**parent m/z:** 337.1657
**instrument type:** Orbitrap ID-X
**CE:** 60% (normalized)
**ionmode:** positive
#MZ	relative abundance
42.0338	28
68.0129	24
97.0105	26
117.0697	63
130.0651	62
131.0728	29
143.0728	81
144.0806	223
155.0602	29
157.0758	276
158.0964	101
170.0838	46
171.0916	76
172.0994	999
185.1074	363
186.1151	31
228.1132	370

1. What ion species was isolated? [M+H]+
2. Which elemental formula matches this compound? C19H20N4O2
3. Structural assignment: c1cc(CCNC(=O)c2cc(C3CC3)on2)ccc1-c1ccnn1C
